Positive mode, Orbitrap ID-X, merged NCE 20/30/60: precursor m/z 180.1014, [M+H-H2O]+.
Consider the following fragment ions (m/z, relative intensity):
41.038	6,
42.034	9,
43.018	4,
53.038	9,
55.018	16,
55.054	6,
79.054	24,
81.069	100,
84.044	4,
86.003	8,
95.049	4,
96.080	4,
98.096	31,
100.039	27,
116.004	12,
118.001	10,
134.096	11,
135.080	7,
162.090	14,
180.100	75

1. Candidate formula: C10H15NO3
2. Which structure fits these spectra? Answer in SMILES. C(CC(=O)O)c1ncc(C(C)(C)C)o1
